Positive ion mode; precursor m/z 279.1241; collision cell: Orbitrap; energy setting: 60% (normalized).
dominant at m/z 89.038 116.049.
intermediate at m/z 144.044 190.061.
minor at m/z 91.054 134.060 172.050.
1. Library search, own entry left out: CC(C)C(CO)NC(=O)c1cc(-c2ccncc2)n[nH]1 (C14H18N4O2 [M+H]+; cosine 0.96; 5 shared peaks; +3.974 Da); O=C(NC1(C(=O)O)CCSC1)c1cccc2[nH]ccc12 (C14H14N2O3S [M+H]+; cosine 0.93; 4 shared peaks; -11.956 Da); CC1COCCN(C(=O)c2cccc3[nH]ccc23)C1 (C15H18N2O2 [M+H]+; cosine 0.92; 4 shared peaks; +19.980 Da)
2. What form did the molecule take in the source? [M+H]+
3. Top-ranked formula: C16H14N4O
4. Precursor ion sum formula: C16H15N4O+
5. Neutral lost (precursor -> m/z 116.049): C8H9N3O
6. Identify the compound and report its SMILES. c1(-c2cc(C(=O)NCc3ccccc3)[nH]n2)ccncc1
